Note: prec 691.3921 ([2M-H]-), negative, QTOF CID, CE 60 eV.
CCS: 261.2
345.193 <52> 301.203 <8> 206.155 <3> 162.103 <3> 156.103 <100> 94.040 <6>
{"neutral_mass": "346.2005", "formula": "C18H26N4O3", "precursor_ion": "C36H51N8O6-", "fragments": "345.193 C18H25N4O3-; 301.203 C17H25N4O-; 206.155 C13H20NO-; 156.103 C8H14NO2-; 94.040 C4H4N3-", "groups": "carboxylic acid, amide, piperidine", "smiles": "c1nccnc1N1CCC(C(=O)N2CCCCC2CCC(=O)O)CC1"}
